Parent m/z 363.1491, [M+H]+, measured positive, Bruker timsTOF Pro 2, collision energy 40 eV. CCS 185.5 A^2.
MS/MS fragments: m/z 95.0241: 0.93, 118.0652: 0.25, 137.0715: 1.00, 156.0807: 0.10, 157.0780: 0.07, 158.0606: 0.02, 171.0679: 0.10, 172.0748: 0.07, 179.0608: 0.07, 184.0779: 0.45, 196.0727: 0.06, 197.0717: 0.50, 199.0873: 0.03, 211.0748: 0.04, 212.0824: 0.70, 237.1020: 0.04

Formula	C17H22N4O3S
Smiles	CCNS(=O)(=O)c1ccc2c(c1)N(C(=O)c1cnn(C(C)C)c1)CC2
